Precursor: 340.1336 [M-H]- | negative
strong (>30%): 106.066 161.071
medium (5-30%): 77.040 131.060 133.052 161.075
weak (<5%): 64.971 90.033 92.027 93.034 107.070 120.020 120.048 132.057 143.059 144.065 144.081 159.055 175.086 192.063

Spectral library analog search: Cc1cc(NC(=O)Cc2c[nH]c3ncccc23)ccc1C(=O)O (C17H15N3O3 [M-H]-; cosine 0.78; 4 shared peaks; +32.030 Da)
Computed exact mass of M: 341.1409
Possible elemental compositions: C15H23N3O4S (-0.1 ppm), C8H20F5N7S (-3.6 ppm), C17H21F2NO4 (-8.8 ppm); 53 CHNOPSFCl formulas within 10 ppm
From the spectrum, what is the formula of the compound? C15H23N3O4S
Assigned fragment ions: 161.071 C9H9N2O-; 131.060 C8H7N2-; 106.066 C7H8N-
What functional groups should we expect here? amide, tertiary amine, sulfonamide, benzene ring, morpholine
Molecular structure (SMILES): CNS(=O)(=O)c1ccc(C(=O)NCCN2CCOC(C)C2)cc1
Instrument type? Bruker timsTOF Pro 2
Collision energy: 60 eV
CCS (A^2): 194.1
